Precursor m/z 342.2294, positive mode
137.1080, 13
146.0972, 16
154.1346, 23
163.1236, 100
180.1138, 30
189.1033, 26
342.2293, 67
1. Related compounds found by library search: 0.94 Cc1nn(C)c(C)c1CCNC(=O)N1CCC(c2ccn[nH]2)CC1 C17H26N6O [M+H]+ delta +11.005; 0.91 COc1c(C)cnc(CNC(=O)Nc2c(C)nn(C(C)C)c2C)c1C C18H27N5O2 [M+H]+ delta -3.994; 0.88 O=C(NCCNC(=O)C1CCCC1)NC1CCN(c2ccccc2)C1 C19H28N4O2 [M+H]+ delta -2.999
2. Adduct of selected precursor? [M+H]+
3. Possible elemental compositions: C19H27N5O (+1.7 ppm), C18H32ClN3O (-3.7 ppm), C14H27F4N5 (+5.5 ppm), C19H32FNOS (+9.6 ppm); 18 CHNOPSFCl formulas within 10 ppm
4. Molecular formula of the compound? C19H27N5O
5. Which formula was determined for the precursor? C19H28N5O+
6. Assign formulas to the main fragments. 189.1033 C11H13N2O+, 180.1138 C9H14N3O+, 163.1236 C10H15N2+, 154.1346 C8H16N3+, 146.0972 C10H12N+
7. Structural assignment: Cc1nn(C)c(C)c1CCNC(=O)NC1CCN(c2ccccc2)C1
8. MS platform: Bruker timsTOF Pro 2
9. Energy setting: 20 eV
10. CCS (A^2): 178.8
